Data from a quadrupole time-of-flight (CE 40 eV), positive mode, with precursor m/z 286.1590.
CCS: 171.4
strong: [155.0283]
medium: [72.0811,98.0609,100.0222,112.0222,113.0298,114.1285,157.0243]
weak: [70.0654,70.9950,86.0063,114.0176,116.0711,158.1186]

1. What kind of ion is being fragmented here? [M+H]+
2. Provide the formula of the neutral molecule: C13H23N3O2S
3. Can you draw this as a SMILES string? Cc1ncc(CNC(=O)N(CC(C)(C)O)C(C)C)s1
4. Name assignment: 3-(2-hydroxy-2-methylpropyl)-1-[(2-methyl-1,3-thiazol-5-yl)methyl]-3-(propan-2-yl)urea
